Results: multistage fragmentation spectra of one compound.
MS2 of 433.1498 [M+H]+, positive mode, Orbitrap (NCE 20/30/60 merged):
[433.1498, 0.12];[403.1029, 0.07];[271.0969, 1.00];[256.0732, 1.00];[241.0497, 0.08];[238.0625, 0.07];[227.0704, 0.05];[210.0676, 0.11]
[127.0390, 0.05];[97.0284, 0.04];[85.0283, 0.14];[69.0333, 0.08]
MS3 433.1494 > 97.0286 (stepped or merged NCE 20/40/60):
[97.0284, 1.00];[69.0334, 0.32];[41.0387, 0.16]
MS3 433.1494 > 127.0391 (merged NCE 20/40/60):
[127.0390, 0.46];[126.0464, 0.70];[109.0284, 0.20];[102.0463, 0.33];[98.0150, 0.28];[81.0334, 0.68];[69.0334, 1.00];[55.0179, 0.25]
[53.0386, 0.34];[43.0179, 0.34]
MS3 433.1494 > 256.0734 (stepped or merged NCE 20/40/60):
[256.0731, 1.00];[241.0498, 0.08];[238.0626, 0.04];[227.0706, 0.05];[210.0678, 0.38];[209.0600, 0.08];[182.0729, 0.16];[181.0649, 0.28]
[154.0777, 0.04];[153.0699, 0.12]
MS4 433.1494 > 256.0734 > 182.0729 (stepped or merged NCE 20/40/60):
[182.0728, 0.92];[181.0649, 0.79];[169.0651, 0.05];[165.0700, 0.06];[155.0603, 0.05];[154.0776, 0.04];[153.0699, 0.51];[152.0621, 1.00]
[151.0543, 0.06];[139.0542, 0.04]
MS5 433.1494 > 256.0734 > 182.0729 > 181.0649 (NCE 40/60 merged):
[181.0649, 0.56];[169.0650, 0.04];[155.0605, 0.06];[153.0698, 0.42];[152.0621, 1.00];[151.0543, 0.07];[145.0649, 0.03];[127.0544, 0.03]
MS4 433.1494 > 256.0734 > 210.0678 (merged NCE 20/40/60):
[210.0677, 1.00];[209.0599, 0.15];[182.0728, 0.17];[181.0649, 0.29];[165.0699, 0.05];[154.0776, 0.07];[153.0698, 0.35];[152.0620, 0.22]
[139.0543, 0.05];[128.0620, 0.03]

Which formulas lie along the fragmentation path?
C22H25O9+ -(C17H20O7)-> C5H5O2+
C22H25O9+ -(C16H18O6)-> C6H7O3+
C22H25O9+ -(C7H13O5)-> C15H12O4+ -(C2H2O3)-> C13H10O+ -(H)-> C13H9O+
C22H25O9+ -(C7H13O5)-> C15H12O4+ -(CH2O2)-> C14H10O2+
1. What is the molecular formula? C22H24O9
2. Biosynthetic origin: Polyketides > Polycyclic aromatic polyketides > Anthraquinones and anthrones
3. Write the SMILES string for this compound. COc1c(O)ccc2c1C(=O)c1c(O)cc(C)cc1C2C1OC(CO)C(O)C(O)C1O
4. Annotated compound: Homonataloin B
5. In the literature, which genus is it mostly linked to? Aloe
